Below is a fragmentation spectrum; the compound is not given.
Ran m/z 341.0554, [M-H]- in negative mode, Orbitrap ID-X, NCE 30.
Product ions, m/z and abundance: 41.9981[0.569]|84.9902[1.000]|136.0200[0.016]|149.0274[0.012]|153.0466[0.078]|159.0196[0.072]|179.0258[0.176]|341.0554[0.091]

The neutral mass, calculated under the [M-H]- assumption, is 341.0554 + 1.0073 = 342.0627 Da.
Taking C15H10F4N2O3 from the 64 candidates at 5 ppm (-0.2 ppm error, RDBE 10).
So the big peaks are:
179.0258 C8H4FN2O2-, loss of C7H5F3O
159.0196 C8H3N2O2-, loss of C7H6F4O
153.0466 C7H6FN2O-, loss of C8H3F3O2
84.9902 CF3O-, loss of C14H9FN2O2
41.9981 CNO-, loss of C14H9F4NO2; cyanate
Formula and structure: C15H10F4N2O3; NC(=O)c1cc(NC(=O)c2ccccc2OC(F)(F)F)ccc1F
